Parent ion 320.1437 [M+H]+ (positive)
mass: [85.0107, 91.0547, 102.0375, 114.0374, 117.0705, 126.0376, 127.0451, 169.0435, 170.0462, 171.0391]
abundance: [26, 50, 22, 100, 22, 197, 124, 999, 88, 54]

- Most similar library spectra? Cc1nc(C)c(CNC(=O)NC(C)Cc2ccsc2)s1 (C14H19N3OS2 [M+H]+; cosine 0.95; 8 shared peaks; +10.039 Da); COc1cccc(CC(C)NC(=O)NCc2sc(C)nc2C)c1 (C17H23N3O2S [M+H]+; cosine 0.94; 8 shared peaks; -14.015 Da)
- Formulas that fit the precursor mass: C16H21N3O2S (+3.1 ppm), C9H18FN9OS (+7.9 ppm), C17H22NO3P (+8.4 ppm), C13H17N7O3 (-9.0 ppm); 43 CHNOPSFCl formulas within 10 ppm
- State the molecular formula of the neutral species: C16H21N3O2S
- Major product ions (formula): 169.0435 C7H9N2OS+; 127.0451 C6H9NS+; 126.0376 C6H8NS+; 114.0374 C5H8NS+; 91.0547 C7H7+
- Signature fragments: 91.0547 = benzyl/tropylium
- Inferred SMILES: Cc1nc(C)c(CNC(=O)NC(CO)Cc2ccccc2)s1
- MS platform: Bruker timsTOF Pro 2
- CE: 40 eV
- CCS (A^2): 175.2
